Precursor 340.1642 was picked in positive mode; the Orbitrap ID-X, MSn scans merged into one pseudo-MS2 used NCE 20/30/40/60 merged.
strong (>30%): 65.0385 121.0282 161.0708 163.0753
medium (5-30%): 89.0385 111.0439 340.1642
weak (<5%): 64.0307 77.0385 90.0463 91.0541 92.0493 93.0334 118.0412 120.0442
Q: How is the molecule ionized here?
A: [M+H]+
Q: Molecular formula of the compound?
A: C19H21N3O3
Q: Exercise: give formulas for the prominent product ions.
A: 163.0753 C10H11O2+, 161.0708 C9H9N2O+, 121.0282 C7H5O2+, 90.0463 C7H6+, 89.0385 C7H5+, 65.0385 C5H5+
Q: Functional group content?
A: amide, benzene ring, furan, pyrazole
Q: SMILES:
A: CC(C)Oc1ccc(C(=O)NCc2cc(-c3ccco3)n(C)n2)cc1
